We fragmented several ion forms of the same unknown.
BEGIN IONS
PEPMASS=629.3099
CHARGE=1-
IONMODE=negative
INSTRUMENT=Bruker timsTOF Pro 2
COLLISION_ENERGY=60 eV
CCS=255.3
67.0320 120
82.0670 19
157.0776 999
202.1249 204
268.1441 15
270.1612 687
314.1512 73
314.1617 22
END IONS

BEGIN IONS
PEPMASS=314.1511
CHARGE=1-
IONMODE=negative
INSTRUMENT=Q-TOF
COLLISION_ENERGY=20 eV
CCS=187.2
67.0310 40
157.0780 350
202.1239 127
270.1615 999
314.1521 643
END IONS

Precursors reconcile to 315.1586 from 629.3099 as [2M-H]-, 315.1584 from 314.1511 as [M-H]-.
1. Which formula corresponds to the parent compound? C17H21N3O3
2. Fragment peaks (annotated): from the [M-H]- precursor, 270.1615 C16H20N3O-; 202.1239 C13H16NO-; 157.0780 C10H9N2-; 67.0310 C3H3N2-
3. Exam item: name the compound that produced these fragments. (2S,3S)-3-methyl-2-({4-[(1H-pyrazol-1-yl)methyl]phenyl}formamido)pentanoic acid
4. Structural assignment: CCC(C)C(NC(=O)c1ccc(Cn2cccn2)cc1)C(=O)O
